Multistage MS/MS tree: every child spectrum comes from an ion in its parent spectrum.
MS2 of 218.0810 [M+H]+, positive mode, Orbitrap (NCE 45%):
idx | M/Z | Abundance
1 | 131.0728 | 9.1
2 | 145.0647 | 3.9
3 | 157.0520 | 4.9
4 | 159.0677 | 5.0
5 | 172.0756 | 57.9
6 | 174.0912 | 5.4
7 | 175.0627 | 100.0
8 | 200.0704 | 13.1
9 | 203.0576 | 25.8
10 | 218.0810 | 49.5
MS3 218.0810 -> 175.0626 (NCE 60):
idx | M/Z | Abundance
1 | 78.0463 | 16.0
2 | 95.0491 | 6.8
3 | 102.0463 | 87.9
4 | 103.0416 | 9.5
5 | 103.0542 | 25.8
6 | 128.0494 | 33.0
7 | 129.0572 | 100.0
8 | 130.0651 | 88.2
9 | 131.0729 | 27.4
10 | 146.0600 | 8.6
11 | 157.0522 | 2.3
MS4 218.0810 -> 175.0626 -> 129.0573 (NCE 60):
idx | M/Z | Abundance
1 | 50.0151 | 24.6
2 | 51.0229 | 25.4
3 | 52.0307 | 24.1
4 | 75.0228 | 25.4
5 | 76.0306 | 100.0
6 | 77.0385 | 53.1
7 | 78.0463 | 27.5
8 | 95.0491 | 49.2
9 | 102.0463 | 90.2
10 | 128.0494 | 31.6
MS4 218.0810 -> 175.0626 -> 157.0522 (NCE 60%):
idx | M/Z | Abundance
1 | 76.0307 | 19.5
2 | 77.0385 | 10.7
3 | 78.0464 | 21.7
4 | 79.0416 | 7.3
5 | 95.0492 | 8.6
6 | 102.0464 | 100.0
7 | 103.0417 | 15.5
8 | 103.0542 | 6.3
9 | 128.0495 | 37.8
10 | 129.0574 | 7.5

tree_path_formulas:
C12H12NO3+ -(C2H3O)-> C10H9NO2+ -(CH2O2)-> C9H7N+
C12H12NO3+ -(C2H3O)-> C10H9NO2+ -(H2O)-> C10H7NO+
1. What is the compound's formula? C12H11NO3
2. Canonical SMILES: COc1ccc2cc(C(=O)O)c(C)nc2c1
